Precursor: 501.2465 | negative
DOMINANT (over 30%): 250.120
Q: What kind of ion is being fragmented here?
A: [2M-H]-
Q: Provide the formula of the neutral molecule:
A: C12H17N3O3
Q: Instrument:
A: Bruker timsTOF Pro 2
Q: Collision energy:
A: 20 eV
Q: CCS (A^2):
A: 233.2
